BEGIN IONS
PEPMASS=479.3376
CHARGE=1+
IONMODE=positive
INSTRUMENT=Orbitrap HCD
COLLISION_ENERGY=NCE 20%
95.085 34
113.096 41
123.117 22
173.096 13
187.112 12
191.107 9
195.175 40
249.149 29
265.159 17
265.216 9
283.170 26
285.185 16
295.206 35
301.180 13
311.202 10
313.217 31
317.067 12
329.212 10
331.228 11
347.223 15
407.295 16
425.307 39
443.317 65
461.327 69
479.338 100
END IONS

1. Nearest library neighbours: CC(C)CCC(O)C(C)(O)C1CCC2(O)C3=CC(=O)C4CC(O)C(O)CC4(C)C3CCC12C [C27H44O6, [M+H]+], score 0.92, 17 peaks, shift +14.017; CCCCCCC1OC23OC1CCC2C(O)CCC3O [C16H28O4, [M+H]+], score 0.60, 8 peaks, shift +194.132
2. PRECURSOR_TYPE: [M+H]+
3. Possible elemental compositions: C29H42N4O2 (-0.9 ppm), C28H46O6 (+1.8 ppm), C26H48F2O3S (+2.3 ppm), C24H45F3N4S (-2.9 ppm), C27H47N2O3P (-4.4 ppm); 30 CHNOPSFCl formulas within 5 ppm
4. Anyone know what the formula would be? C28H46O6
5. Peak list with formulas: 461.327 C28H45O5+; 443.317 C28H43O4+; 113.096 C7H13O+
6. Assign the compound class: Steroids and steroid derivatives / Bile acids, alcohols and derivatives
7. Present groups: ketone, alcohol, steroid-type tetracycle
8. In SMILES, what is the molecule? C12(C)CC(O)C(O)CC1C(=O)C=C1C2CCC2(C)C(C(C)(O)C(O)CC(C)C(C)C)CCC12O
9. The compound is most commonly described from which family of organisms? Polyporaceae
